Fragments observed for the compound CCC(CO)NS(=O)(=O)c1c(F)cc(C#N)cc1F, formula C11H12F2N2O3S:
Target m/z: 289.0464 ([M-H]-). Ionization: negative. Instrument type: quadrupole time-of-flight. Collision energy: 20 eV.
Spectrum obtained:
m/z,int
64.9693,3
118.0098,5
120.0128,17
120.0266,9
135.0128,14
136.0207,25
138.0162,49
148.0567,3
150.0234,24
150.0369,4
151.0077,4
154.0109,34
156.0325,15
164.0519,5
165.9969,3
183.9880,5
185.0709,9
205.0770,19
249.0340,18
269.0399,100
